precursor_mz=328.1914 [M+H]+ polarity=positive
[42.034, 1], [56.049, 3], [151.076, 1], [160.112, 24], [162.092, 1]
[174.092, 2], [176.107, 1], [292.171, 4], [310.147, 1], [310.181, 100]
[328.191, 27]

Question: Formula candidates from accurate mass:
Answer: C13H31ClN3O2P (-0.4 ppm), C11H27FN5O3P (+1.7 ppm), C20H25NO3 (+2.1 ppm), C15H26ClN5O (+4.7 ppm), C14H27F2NO5 (-4.9 ppm); 14 CHNOPSFCl formulas within 5 ppm
Question: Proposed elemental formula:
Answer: C20H25NO3
Question: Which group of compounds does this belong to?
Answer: Organoheterocyclic compounds > Piperidines > Phenylpiperidines
Question: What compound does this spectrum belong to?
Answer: Traxoprodil
Question: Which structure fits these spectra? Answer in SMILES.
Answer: CC(C(O)c1ccc(O)cc1)N1CCC(O)(c2ccccc2)CC1
Question: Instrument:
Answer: Orbitrap ID-X
Question: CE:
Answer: 20% (normalized)
